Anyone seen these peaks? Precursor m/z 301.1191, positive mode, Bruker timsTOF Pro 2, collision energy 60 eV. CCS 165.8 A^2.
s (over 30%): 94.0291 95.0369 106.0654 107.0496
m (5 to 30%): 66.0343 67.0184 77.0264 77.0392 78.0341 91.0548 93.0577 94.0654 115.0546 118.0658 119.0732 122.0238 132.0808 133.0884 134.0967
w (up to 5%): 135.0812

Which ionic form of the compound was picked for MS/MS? [M+H]+. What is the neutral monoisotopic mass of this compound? 300.1110. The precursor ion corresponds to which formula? C16H17N2O4+. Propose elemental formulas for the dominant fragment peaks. 134.0967 C9H12N+, 122.0238 C6H4NO2+, 95.0369 C5H5NO+, 94.0291 C5H4NO+, 78.0341 C5H4N+. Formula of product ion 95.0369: C5H5NO+. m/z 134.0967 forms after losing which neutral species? C7H5NO4. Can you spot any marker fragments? 77.0392 = phenyl. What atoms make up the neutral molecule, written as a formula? C16H16N2O4. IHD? 10. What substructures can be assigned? carboxylic acid, amide, benzene ring, pyridine. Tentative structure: CC(C)(C(=O)O)c1ccc(NC(=O)c2cc[nH]c(=O)c2)cc1.
